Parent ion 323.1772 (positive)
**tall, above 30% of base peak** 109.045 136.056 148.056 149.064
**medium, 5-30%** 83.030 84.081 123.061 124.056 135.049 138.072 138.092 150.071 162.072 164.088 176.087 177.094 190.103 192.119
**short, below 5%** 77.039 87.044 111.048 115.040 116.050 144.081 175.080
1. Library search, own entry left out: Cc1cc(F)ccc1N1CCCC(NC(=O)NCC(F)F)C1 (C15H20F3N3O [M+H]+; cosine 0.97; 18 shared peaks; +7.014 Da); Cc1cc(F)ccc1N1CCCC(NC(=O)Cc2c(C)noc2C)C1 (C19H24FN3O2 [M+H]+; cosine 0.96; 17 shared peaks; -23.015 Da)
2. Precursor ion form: [M+H]+
3. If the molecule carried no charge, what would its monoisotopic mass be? 322.1693
4. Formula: C17H23FN2O3
5. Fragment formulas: 192.119 C12H15FN+, 164.088 C10H11FN+, 149.064 C9H8FN+, 148.056 C9H7FN+, 138.072 C8H9FN+, 136.056 C8H7FN+, 135.049 C8H6FN+, 109.045 C7H6F+
6. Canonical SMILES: COC(=O)CCC(=O)NC1CCCN(c2ccc(F)cc2C)C1
7. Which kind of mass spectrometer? Bruker timsTOF Pro 2
8. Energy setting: 60 eV
9. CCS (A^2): 173.5
